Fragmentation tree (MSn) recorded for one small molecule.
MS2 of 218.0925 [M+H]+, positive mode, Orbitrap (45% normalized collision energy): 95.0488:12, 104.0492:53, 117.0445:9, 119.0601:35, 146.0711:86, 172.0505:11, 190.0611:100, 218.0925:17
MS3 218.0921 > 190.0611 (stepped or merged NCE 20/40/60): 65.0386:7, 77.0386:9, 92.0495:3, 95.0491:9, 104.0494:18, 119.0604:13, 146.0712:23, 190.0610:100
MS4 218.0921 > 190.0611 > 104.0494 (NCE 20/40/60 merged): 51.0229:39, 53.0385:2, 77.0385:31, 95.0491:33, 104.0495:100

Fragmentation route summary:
C11H12N3O2+ -(C2H4)-> C9H8N3O2+
Top-ranked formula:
C11H11N3O2
Structural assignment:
CCn1cnnc1-c1ccc(C(=O)O)cc1
